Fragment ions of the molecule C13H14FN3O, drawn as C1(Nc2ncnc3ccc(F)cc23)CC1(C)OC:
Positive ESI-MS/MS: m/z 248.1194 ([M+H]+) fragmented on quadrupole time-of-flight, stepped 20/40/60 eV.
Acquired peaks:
Peak | mass | rel. int. | label
1 | 164.063 | 100 | C8H7FN3+
2 | 248.120 | 41 | C13H15FN3O+
3 | 216.094 | 21 | C12H11FN3+
4 | 147.036 | 21 | C8H4FN2+
5 | 85.065 | 15 | C5H9O+
6 | 163.067 | 6 | 
7 | 149.052 | 6 | C8H6FN2+
8 | 199.068 | 6 | C12H8FN2+
9 | 120.025 | 5 | 
10 | 176.063 | 5 | C9H7FN3+
11 | 190.079 | 5 | C10H9FN3+
12 | 178.079 | 4 | C9H9FN3+
13 | 189.083 | 3 | 
14 | 121.032 | 3 | 
15 | 100.019 | 3 | 
16 | 122.041 | 2 | 
